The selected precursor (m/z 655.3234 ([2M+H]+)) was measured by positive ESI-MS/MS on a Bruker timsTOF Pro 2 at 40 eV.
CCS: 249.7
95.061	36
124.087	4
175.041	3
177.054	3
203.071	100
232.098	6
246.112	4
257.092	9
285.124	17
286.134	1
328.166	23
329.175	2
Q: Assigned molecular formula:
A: C18H21N3O3
Q: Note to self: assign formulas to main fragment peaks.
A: 328.166 C18H22N3O3+; 232.098 C13H14NO3+; 203.071 C12H11O3+; 124.087 C6H10N3+; 95.061 C5H7N2+
Q: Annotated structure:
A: CCOc1cccc2c1OCC(C(=O)N(C)Cc1cnn(C)c1)=C2
Q: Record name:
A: 8-ethoxy-N-methyl-N-[(1-methyl-1H-pyrazol-4-yl)methyl]-2H-chromene-3-carboxamide
